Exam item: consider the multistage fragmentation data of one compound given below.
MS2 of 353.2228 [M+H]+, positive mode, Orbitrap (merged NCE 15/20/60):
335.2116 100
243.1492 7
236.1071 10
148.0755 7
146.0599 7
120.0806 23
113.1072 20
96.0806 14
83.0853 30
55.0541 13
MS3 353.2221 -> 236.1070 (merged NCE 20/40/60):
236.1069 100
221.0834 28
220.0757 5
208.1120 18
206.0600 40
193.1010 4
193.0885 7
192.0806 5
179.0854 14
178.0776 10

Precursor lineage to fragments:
C22H29N2O2+ -(C6H15NO)-> C16H14NO+
Formula:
C22H28N2O2
Please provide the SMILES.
Cc1ccc(C(O)(C(=O)NNC2CCCCC2)c2ccc(C)cc2)cc1
